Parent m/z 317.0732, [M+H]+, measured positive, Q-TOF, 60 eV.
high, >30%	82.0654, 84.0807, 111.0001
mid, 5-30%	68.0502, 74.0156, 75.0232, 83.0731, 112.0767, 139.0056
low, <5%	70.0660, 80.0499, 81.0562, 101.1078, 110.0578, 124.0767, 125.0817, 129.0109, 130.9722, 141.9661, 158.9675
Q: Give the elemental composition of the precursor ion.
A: C13H18ClN2O3S+
Q: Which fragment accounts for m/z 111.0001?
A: C6H4Cl+
Q: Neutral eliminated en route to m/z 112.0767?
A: C7H8ClNO2S
Q: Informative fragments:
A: 70.0660 = pyrrolinium (proline/pyrrolidine immonium)
Q: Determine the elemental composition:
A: C13H17ClN2O3S
Q: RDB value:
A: 6
Q: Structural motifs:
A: amide, primary amine, benzene ring, pyrrolidine, aryl chloride
Q: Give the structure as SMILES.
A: NCC1CCN(C(=O)CS(=O)(=O)c2ccc(Cl)cc2)C1
